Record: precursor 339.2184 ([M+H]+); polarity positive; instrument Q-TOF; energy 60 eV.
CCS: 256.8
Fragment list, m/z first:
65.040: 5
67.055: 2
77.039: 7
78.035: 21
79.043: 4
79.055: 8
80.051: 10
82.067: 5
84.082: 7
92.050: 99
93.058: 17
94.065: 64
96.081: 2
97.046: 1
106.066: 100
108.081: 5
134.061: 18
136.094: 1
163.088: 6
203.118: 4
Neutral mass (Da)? 338.2107
Determine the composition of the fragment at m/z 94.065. C6H8N+
Anyone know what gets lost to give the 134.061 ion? C12H19N3
Identify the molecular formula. C20H26N4O
Compute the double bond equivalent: 10
What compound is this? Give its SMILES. CC(C(=O)N1CCC(CN(C)Cc2cccnc2)C1)c1cccnc1
